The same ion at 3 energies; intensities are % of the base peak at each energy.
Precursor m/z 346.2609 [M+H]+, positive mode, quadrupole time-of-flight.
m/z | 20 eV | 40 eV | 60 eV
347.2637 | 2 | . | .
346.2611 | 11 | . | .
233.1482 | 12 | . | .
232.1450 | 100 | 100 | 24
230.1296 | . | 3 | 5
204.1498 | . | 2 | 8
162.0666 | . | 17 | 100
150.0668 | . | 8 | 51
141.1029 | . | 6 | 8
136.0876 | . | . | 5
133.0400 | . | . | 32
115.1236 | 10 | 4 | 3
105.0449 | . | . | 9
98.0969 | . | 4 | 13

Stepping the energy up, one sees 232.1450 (C13H18N3O+) lose its lead to 162.0666 (C8H8N3O+).
From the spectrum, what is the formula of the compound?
C19H31N5O
Library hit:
3-[5-methyl-6-(2-methylpiperidin-1-yl)pyridin-3-yl]-1-[(piperidin-3-yl)methyl]urea
Molecular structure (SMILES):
N1(c2ncc(NC(=O)NCC3CCCNC3)cc2C)CCCCC1C
